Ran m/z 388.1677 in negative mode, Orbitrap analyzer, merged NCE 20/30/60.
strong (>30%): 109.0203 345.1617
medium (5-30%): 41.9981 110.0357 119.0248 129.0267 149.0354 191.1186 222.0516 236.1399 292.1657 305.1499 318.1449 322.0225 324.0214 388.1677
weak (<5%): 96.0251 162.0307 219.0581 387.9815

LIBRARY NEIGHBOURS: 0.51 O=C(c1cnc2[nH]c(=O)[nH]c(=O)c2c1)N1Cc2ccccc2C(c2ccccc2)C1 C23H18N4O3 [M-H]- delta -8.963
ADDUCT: [M-H]-
FORMULA: C17H25F2N3O5
NEUTRAL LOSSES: CHNO (isocyanic acid) to 345.1617
DIAGNOSTIC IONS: 41.9981 = cyanate
RDBE: 6
SMILES: CCCC(CCC)C(=O)Nc1ccn(C2OC(CO)C(O)C2(F)F)c(=O)n1
